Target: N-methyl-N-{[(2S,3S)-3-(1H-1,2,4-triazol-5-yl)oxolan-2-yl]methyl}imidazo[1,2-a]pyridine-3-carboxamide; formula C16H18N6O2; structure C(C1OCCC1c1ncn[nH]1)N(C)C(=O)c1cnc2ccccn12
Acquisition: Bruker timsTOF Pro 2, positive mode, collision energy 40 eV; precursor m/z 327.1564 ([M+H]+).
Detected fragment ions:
145.041:100 (C8H5N2O+)
150.067:13 (C7H8N3O+)
152.083:12 (C7H10N3O+)
117.046:8 (C7H5N2+)
119.061:7 (C7H7N2+)
110.072:5 (C5H8N3+)
122.072:5 (C6H8N3+)
90.034:3
181.108:2 (C8H13N4O+)
Collision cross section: 174.7
